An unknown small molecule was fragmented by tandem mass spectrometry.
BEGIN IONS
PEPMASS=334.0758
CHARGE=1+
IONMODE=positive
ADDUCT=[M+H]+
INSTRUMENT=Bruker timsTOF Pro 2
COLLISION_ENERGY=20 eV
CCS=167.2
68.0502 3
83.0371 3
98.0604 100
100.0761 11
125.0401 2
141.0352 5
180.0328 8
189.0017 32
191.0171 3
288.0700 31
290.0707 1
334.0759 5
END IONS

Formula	C13H16FNO6S
Smiles	C1N(S(=O)(=O)c2ccc(OC)cc2F)CCC1(OC)C(=O)O
